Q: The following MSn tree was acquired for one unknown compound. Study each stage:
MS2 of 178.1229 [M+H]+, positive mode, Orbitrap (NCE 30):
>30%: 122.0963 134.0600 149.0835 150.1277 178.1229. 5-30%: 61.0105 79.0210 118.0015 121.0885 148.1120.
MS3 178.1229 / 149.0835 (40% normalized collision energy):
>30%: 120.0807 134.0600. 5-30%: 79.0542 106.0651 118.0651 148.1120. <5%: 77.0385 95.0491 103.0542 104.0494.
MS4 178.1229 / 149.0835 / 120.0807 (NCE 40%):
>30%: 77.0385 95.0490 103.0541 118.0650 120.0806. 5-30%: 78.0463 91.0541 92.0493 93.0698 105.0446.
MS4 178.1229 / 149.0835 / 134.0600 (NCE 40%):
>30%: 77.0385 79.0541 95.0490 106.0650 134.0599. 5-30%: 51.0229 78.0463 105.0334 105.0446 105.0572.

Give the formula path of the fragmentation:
C11H16NO+, minus C2H5 gives C9H11NO+, minus CHO gives C8H10N+
C11H16NO+, minus C2H5 gives C9H11NO+, minus CH3 gives C8H8NO+
{"formula": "C11H15NO", "class": "Benzene and substituted derivatives / Benzoyl derivatives", "name": "4-(Diethylamino)benzaldehyde", "smiles": "CCN(CC)c1ccc(C=O)cc1"}
